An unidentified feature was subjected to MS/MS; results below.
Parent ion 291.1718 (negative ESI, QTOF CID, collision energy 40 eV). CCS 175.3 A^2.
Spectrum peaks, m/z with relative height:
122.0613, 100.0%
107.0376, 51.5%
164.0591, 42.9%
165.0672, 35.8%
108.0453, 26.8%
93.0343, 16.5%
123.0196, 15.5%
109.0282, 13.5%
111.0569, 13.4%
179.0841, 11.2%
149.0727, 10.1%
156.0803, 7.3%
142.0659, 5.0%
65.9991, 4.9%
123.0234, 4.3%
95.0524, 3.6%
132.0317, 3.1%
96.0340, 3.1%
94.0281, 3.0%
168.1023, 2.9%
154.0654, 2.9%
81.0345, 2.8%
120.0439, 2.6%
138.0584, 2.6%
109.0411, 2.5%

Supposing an [M-H]- ion, M works out to 291.1718 + 1.0073 = 292.1791 Da.
Within 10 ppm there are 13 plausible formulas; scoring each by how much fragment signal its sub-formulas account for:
C9H24N8OS -1.0 ppm, 81%
C16H24N2O3 +1.3 ppm, 95%
C10H25N6O2P +4.8 ppm, 76%
C9H21FN8O2 +6.6 ppm, 82%
C14H23F3N2O +9.7 ppm, 62%
The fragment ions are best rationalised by C16H24N2O3 (delta +1.3 ppm, RDBE 6).
With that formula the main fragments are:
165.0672 C8H9N2O2-, loss of C8H14O
164.0591 C8H8N2O2-, loss of C8H15O
123.0196 C5H3N2O2-, loss of C11H20O
122.0613 C7H8NO-, loss of C9H15NO2
108.0453 C6H6NO-, loss of C10H17NO2
107.0376 C6H5NO-, loss of C10H18NO2
93.0343 C6H5O-, loss of C10H18N2O2
Cleaved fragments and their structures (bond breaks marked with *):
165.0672 *NC(=O)c1c(C)noc1C1CC1
164.0591 *NC(=O)c1c(C)noc1C1CC1
123.0196 *NC(=O)c1c(C)noc1*
122.0613 *c1c(C)noc1C1CC1
Conclusion: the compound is C1(C(O)CNC(=O)c2c(C)noc2C2CC2)CCCCC1, formula C16H24N2O3.
